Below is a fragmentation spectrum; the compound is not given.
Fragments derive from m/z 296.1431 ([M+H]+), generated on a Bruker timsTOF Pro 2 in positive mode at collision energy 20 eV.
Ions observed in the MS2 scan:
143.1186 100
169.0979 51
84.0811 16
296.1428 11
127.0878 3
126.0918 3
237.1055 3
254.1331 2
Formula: C14H21N3O2S
Groups: amide, urea, piperidine, thiophene
Smiles: CC(=O)NC1CCCN(C(=O)NCCc2ccsc2)C1
